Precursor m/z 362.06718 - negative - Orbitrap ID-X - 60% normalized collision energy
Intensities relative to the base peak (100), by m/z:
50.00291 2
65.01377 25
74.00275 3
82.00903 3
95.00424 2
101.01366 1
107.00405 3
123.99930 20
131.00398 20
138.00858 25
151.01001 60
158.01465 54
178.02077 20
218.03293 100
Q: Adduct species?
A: [M-H]-
Q: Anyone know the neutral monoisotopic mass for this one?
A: 363.0743
Q: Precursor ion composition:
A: C16H8F4N5O-
Q: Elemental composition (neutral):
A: C16H9F4N5O
Q: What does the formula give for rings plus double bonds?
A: 13
Q: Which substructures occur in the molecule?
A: amide, nitrile, benzene ring, pyrazole, pyrimidine
Q: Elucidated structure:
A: N#Cc1ccc(NC(=O)c2cc3nc(C(F)F)cc(C(F)F)n3n2)cc1
